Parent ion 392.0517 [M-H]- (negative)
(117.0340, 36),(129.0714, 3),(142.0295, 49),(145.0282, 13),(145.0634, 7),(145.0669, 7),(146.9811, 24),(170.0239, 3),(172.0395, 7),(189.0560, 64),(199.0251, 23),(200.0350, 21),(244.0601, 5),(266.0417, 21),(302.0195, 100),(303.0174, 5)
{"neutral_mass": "393.0579", "formula": "C19H14ClF2NO4", "fragments": "302.0195 C16H7ClF2NO-; 266.0417 C16H6F2NO-; 200.0350 C11H6NO3-; 189.0560 C11H9O3-; 146.9811 C6H2ClF2-; 145.0282 C9H5O2-; 142.0295 C9H4NO-; 117.0340 C8H5O-", "rdbe": "12", "smiles": "CCOC(=O)c1oc2ccccc2c1CNC(=O)c1cc(F)c(F)cc1Cl", "instrument": "Bruker timsTOF Pro 2", "collision_energy": "40 eV", "ccs": "188.2"}
